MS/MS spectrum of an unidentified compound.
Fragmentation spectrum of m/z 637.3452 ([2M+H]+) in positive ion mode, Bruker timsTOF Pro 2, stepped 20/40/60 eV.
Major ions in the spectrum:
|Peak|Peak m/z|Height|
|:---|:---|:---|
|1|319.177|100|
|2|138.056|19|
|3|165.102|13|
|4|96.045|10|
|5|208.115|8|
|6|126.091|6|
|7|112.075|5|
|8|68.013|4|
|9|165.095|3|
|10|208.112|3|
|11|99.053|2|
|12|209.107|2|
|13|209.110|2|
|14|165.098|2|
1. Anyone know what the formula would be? C16H22N4O3
2. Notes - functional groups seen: amide
3. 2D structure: CCc1noc(C)c1C(=O)NC1CCC(Cc2nnc(C)o2)C1
